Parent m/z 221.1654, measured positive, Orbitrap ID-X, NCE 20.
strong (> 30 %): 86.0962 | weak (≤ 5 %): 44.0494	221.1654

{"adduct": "[M+H]+", "neutral_mass": "220.1576", "candidate_formulas": "C13H20N2O (+2.5 ppm), C10H21FN2O2 (-2.6 ppm), C11H25O2P (-5.0 ppm)", "formula": "C13H20N2O", "class": "Carboxylic acids and derivatives / Amino acids, peptides, and analogues", "smiles": "C(CC)NC(C)C(=O)Nc1ccccc1C", "name": "prilocaine"}
